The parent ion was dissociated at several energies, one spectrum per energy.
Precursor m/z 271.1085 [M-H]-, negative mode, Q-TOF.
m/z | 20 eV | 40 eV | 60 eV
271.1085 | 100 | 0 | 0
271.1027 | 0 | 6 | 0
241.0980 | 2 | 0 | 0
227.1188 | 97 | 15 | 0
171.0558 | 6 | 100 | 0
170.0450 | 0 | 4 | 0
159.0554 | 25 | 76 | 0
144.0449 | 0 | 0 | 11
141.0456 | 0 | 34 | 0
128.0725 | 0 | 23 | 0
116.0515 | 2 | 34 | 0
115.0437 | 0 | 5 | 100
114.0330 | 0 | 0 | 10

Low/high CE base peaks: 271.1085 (C15H15N2O3-) / 115.0437 (C8H5N-).
Fragments: 227.1188 C14H15N2O-, 171.0558 C10H7N2O-, 144.0449 C9H6NO-, 141.0456 C9H5N2-, 128.0725 C6H10NO2-, 116.0515 C8H6N-, 115.0437 C8H5N-, 114.0330 C8H4N-
Formula: C15H16N2O3
Smiles: CC1(C(=O)O)CCN(C(=O)c2ccc3[nH]ccc3c2)C1
